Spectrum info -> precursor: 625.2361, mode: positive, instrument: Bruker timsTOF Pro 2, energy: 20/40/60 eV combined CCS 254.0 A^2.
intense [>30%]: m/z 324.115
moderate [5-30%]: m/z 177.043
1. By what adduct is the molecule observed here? [2M+Na]+
2. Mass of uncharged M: 301.1249
3. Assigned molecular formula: C16H19N3OS
4. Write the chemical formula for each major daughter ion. 324.115 C16H19N3NaOS+; 177.043 C10H6N2Na+
5. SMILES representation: Cc1csc(N(C(=O)c2cccc(N(C)C)c2)C2CC2)n1
